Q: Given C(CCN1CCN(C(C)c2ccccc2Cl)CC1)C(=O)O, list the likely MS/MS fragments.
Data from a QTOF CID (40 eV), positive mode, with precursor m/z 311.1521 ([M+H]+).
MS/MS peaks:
LARGE (over 30%): 139.031,103.055
MEDIUM (5 to 30%): 173.129,155.119,112.076,87.045,77.040
SMALL (up to 5%): 87.093,84.069
Ion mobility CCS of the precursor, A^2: 174.5
